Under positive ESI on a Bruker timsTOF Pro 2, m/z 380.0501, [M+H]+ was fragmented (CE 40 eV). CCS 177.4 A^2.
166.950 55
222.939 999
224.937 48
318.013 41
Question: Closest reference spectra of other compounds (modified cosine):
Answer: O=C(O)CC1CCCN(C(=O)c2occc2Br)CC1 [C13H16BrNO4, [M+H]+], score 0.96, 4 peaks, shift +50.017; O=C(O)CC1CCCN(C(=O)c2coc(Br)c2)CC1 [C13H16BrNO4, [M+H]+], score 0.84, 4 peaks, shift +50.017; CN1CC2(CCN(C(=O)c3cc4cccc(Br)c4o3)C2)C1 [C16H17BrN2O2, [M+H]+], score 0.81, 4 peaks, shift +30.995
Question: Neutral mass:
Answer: 379.0419
Question: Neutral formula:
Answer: C17H18BrNO4
Question: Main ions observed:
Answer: 318.013 C15H13BrNO2+; 222.939 C9H4BrO2+; 166.950 C7H4Br+
Question: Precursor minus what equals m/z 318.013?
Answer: C2H6O2
Question: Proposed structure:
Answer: O=C(O)CCC1CCCN(C(=O)c2cc3cccc(Br)c3o2)C1
